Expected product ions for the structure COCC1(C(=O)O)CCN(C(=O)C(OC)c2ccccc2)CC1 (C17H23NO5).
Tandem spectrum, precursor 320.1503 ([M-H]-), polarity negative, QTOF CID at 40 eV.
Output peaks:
94.065:4 96.081:16 105.034:49 117.035:29 119.049:100 131.038:14 156.082:11 172.097:52 184.114:5 244.132:8 320.145:7
CCS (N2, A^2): 180.7
